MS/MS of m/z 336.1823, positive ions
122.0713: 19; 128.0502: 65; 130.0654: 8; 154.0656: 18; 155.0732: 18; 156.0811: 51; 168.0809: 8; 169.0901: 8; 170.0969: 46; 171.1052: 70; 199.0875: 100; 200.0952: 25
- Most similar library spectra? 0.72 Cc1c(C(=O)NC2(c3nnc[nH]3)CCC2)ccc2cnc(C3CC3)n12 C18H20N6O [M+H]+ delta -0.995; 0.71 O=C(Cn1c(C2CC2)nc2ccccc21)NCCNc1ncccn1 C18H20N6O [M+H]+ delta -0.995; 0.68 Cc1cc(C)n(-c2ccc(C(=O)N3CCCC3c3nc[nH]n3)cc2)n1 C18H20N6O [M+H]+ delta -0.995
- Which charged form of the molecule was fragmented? [M+H]+
- Molecular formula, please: C19H21N5O
- What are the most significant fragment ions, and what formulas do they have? 199.0875 C12H11N2O+; 171.1052 C12H13N+; 170.0969 C12H12N+; 156.0811 C11H10N+; 128.0502 C9H6N+
- Which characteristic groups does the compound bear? amide; benzene ring; pyridine
- Propose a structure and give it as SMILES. CC(C)c1cc(C(=O)NC2CCc3ncnn3C2)c2ccccc2n1
- Which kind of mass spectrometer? Bruker timsTOF Pro 2
- Which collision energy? 60 eV
- CCS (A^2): 183.3
